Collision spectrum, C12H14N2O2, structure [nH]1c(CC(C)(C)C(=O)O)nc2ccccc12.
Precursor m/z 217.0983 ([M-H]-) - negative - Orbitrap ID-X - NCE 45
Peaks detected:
#m/z	rel. int.
130.0532	100.0
173.1081	57.4
131.0611	11.5
162.0434	6.8
157.0768	3.8
199.0874	3.5
